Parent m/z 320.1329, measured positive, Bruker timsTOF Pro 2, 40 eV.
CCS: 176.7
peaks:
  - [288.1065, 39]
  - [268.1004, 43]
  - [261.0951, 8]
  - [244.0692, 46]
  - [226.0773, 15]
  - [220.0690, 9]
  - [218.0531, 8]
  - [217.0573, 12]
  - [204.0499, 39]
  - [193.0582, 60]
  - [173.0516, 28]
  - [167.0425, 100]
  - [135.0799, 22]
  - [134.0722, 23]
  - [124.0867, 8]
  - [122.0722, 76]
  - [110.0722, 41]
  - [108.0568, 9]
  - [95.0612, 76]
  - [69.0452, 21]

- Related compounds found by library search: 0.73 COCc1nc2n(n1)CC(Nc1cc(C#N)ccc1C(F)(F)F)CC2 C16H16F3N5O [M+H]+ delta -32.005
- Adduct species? [M+H]+
- Formulas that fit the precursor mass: C12H16F3N5O2 (0.0 ppm), C15H15F2N5O (+3.6 ppm), C10H21F3N3O3P (-5.1 ppm), C10H24ClFN3O3P (+8.9 ppm); 39 CHNOPSFCl formulas within 10 ppm
- Assigned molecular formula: C15H15F2N5O
- Which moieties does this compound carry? methoxy; aniline nitrogen; nitrile; benzene ring; aryl fluoride
- Elucidated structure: N#Cc1cc(F)c(NC2CCc3nc(COC)nn3C2)c(F)c1
